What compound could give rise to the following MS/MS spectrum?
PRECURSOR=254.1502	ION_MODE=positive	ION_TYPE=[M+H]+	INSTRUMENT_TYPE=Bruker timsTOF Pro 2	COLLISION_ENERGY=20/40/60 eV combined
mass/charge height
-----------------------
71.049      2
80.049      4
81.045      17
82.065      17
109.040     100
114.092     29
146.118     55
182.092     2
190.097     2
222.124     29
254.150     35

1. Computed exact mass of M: 253.1426
2. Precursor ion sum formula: C12H20N3O3+
3. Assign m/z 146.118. C7H16NO2+
4. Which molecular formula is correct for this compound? C12H19N3O3
5. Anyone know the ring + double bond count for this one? 5
6. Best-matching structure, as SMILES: COCC1CC(OC)CN1C(=O)c1c[nH]c(C)n1
